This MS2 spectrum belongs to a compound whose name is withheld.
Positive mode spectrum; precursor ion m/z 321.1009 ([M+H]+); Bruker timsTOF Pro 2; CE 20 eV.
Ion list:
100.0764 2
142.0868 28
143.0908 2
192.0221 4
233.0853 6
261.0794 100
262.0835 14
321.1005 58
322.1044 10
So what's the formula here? C16H17ClN2O3
Annotated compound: 2-(1-{[3-(4-chlorophenyl)-1,2-oxazol-5-yl]methyl}pyrrolidin-2-yl)acetic acid
SMILES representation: O=C(O)CC1CCCN1Cc1cc(-c2ccc(Cl)cc2)no1
